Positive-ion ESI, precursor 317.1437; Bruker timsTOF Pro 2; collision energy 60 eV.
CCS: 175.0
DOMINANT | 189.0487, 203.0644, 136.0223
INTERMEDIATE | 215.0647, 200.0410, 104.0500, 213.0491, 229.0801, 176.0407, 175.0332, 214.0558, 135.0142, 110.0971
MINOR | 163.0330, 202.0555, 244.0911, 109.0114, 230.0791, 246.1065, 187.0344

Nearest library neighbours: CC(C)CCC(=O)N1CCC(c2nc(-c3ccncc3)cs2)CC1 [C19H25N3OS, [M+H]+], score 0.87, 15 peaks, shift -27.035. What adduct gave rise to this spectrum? [M+H]+. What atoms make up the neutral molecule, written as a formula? C16H20N4OS. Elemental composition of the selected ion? C16H21N4OS+. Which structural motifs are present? amide; tertiary amine; pyridine; piperidine; thiazole. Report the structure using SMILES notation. CC(C(N)=O)N1CCC(c2nc(-c3ccncc3)cs2)CC1.
